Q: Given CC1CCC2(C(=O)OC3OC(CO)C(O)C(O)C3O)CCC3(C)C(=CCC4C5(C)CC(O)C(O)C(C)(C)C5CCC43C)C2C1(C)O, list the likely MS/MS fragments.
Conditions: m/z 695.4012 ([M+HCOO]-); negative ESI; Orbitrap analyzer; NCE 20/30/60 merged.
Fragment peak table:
[44.9978]=35 "CHO2-" / [58.0057]=23 "C2H2O2-" / [59.0135]=31 "C2H3O2-" / [71.0499]=24 "C4H7O-" / [207.0499]=189 "C7H11O7-" / [393.3138]=25 "C28H41O-" / [423.3253]=29 "C29H43O2-" / [427.3206]=23 "C28H43O3-" / [437.3060]=20 "C29H41O3-" / [467.3162]=23 "C30H43O4-" / [469.3313]=80 "C30H45O4-" / [487.3410]=1000 "C30H47O5-" / [649.3959]=26 "C36H57O10-" / [695.3972]=43
